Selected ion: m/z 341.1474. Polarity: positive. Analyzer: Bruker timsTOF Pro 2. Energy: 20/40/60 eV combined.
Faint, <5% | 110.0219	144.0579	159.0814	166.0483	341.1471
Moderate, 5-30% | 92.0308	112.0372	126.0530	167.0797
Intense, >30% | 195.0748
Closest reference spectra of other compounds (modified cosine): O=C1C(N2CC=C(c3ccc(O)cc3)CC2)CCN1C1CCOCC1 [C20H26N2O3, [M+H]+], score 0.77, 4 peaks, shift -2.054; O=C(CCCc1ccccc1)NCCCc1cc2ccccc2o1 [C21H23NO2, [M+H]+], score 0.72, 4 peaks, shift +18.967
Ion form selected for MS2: [M+H]+
Exact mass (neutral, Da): 340.1399
Which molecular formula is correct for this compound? C17H19F3N2O2
Compound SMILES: O=C1C(N2CC=C(c3ccc(O)cc3)CC2)CCN1CC(F)(F)F
Name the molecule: 3-[4-(4-hydroxyphenyl)-1,2,3,6-tetrahydropyridin-1-yl]-1-(2,2,2-trifluoroethyl)pyrrolidin-2-one
